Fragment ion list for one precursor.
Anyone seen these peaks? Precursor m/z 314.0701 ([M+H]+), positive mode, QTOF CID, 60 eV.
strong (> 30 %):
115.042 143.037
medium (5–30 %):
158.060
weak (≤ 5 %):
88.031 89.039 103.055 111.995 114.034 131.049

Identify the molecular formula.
C16H12ClN3O2
Give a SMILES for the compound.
COc1nc(C(=O)Nc2cc(Cl)ccn2)cc2ccccc12
